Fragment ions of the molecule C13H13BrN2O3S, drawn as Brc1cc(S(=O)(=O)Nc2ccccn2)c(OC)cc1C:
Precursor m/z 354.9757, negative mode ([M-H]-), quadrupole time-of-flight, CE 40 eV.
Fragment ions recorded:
HIGH (over 30%) at m/z 78.919 [Br-].
MID (5 to 30%) at m/z 275.990	196.063	158.060	93.047 [C5H5N2-]	91.028 [C5H3N2-].
